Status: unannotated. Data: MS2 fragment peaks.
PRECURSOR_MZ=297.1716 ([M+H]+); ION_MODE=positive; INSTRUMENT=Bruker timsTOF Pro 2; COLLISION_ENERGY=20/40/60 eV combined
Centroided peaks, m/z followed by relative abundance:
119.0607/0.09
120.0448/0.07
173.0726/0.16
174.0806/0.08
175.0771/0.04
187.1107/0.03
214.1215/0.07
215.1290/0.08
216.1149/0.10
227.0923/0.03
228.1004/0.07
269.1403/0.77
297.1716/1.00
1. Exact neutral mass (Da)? 296.1637
2. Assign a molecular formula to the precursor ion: C17H21N4O+
3. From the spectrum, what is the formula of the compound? C17H20N4O
4. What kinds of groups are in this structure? amide, benzene ring
5. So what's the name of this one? N-(4-{5H,6H,7H,8H-[1,2,4]triazolo[4,3-a]pyridin-3-yl}phenyl)cyclobutanecarboxamide
6. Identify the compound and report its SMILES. O=C(Nc1ccc(-c2nnc3n2CCCC3)cc1)C1CCC1
